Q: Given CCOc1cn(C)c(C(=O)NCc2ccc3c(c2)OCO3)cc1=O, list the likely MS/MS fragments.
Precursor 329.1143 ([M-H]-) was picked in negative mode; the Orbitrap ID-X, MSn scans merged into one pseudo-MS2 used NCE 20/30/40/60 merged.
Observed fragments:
41.0031	41
66.0349	169
78.0348	40
81.0220	215
94.0298	56
95.0139	46
96.0453	124
106.0294	65
109.0170	999
122.0248	286
123.0323	68
124.0404	778
148.0396	30
152.0708	761
176.0344	25
196.0605	31
329.1132	219
